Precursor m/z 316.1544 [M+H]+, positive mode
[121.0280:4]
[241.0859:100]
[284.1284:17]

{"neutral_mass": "315.1471", "candidate_formulas": "C18H21NO4 (+0.2 ppm), C12H27Cl2N3O2 (-2.9 ppm), C13H21F4NO3 (+4.3 ppm); 17 CHNOPSFCl formulas within 5 ppm", "formula": "C18H21NO4", "neutral_losses": "CH4O (methanol) to 284.1284", "groups": "amide, methoxy, benzene ring", "smiles": "COCCNC(=O)c1cccc(OCCOc2ccccc2)c1", "name": "N-(2-methoxyethyl)-3-(2-phenoxyethoxy)benzamide", "instrument": "Orbitrap ID-X", "collision_energy": "NCE 30"}
